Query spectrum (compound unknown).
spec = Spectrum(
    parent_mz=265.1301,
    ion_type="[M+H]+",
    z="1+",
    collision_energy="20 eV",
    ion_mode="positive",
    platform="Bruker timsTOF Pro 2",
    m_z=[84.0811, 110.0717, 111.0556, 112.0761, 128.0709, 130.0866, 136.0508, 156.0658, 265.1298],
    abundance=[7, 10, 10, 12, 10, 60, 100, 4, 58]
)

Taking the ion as [M+H]+, the neutral mass is 265.1301 - 1.0073 = 264.1228 Da.
Filtering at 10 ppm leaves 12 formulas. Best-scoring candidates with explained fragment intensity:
C12H16N4O3 +2.2 ppm, 100%
C10H21N2O4P -4.1 ppm, 100%
C11H21ClN2O3 -4.7 ppm, 93%
Result: C12H16N4O3 (+2.2 ppm, RDBE 7). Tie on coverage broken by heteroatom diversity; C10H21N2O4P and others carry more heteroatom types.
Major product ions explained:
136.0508 C6H6N3O+, loss of C6H11NO2
130.0866 C6H12NO2+, loss of C6H5N3O
128.0709 C6H10NO2+, loss of C6H7N3O
112.0761 C6H10NO+, loss of C6H7N3O2
110.0717 C5H8N3+, loss of C7H9NO3
The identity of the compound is Cc1nccc(NC(=O)N2CCC(C)(C(=O)O)C2)n1, formula C12H16N4O3.
